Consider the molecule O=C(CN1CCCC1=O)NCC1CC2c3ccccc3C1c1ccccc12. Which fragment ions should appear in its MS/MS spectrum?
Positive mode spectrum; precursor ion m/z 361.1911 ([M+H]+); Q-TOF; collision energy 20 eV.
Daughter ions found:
98.061 46
126.056 100
219.117 4
236.144 16
361.192 85
